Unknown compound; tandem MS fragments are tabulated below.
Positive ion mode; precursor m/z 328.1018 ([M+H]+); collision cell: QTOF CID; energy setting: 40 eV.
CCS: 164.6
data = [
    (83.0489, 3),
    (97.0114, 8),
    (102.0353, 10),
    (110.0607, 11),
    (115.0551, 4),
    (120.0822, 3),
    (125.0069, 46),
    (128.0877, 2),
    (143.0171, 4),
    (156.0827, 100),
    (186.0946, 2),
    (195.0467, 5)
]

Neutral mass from [M+H]+: 328.1018 - 1.0073 = 327.0945 Da.
Elemental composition C15H18FNO4S (+1.4 ppm, RDBE 7), picked from 61 formulas within 10 ppm.
Fragment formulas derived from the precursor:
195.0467 C10H11O2S+, loss of C5H8FNO2
156.0827 C8H11FNO+, loss of C7H8O3S
102.0353 C4H5FNO+, loss of C11H14O3S
The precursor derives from 1-[4-(benzenesulfonyl)oxane-4-carbonyl]-3-fluoroazetidine (C15H18FNO4S), SMILES O=C(N1CC(F)C1)C1(S(=O)(=O)c2ccccc2)CCOCC1.
